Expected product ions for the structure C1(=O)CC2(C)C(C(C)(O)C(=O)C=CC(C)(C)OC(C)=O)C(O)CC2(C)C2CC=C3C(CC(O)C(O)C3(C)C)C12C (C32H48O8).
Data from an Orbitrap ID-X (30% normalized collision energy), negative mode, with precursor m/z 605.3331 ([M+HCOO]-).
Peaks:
0-5%	303.160 [C18H23O4-]
5-30%	499.306 [C30H43O6-]; 413.233 [C25H33O5-]
30-100%	44.998 [CHO2-]; 59.013 [C2H3O2-]
